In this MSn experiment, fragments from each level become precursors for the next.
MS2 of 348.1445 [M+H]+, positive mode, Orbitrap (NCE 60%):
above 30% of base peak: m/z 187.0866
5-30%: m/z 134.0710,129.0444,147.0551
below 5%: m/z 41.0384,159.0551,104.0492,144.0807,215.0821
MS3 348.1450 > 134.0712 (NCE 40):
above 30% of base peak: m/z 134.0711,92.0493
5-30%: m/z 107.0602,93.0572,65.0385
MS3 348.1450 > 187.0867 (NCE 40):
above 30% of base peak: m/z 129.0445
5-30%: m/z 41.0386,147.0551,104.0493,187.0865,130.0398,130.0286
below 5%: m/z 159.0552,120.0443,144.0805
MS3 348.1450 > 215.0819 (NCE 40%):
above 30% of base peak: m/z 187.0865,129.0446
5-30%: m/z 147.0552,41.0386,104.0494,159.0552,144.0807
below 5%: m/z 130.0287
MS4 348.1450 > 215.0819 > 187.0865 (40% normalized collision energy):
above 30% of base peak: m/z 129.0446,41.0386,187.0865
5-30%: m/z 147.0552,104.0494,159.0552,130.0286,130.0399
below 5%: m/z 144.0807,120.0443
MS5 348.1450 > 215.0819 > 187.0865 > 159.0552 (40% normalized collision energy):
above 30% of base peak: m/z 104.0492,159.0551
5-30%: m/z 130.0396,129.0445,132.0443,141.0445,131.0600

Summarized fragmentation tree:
C19H18N5O2+ -(C12H10N2O2)-> C7H8N3+
C19H18N5O2+ -(C8H7N3O)-> C11H11N2O+
C19H18N5O2+ -(C7H7N3)-> C12H11N2O2+ -(CO)-> C11H11N2O+ -(C2H4)-> C9H7N2O+
{"formula": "C19H17N5O2", "name": "N-(1H-benzimidazol-2-yl)-2-(4-oxoquinazolin-3(4H)-yl)butanamide", "smiles": "CCC(C(=O)Nc1nc2ccccc2[nH]1)n1cnc2ccccc2c1=O"}
